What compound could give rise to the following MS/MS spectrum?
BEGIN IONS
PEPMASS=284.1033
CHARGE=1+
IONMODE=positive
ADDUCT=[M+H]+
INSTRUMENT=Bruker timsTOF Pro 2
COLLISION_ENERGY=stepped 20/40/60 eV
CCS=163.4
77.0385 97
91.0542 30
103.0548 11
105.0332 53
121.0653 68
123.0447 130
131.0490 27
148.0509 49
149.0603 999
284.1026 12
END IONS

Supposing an [M+H]+ ion, M works out to 284.1033 - 1.0073 = 283.0960 Da.
Tolerance 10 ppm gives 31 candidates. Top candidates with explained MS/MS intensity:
C15H13N3O3 +1.2 ppm, 100%
C8H13N9OS -1.2 ppm, 100%
C12H14FN3O4 -2.9 ppm, 100%
C10H14ClN7O +4.2 ppm, 100%
C13H18NO4P -4.7 ppm, 100%
Coverage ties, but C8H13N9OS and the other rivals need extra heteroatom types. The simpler C15H13N3O3 is right (+1.2 ppm; RDBE 11).
Fragment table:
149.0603 C9H9O2+, loss of C6H5N3O
148.0509 C7H6N3O+, loss of C8H8O2
123.0447 C7H7O2+, loss of C8H7N3O
121.0653 C8H9O+, loss of C7H5N3O2
105.0332 C7H5O+, loss of C8H9N3O2
91.0542 C7H7+, loss of C8H7N3O3; benzyl/tropylium
77.0385 C6H5+, loss of C9H9N3O3; phenyl
Matched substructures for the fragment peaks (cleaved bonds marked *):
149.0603 *Cc1ccc2c(c1)OCCO2
148.0509 *Cn1nc2ccccn2c1=O
Compound: c1(Cn2nc3ccccn3c2=O)ccc2c(c1)OCCO2; Formula: C15H13N3O3
